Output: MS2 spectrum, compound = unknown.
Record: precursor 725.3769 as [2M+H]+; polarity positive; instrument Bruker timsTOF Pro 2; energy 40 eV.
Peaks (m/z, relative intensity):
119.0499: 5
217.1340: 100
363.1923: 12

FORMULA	C20H22N6O
SMILES	Cc1ccc(C(=O)N2CCN(Cc3nnnn3-c3ccccc3)CC2)cc1
